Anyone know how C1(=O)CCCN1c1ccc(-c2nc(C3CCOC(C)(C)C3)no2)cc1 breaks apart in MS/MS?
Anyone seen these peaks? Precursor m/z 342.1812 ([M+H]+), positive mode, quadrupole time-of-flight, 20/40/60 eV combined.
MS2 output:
peak	mz	norm. int.	assignment
1	104.050	3	C7H6N+
2	117.058	3	C8H7N+
3	120.045	4	C7H6NO+
4	132.045	4	C8H6NO+
5	138.092	9
6	160.076	15	C10H10NO+
7	188.071	100
8	342.182	13	C19H24N3O3+
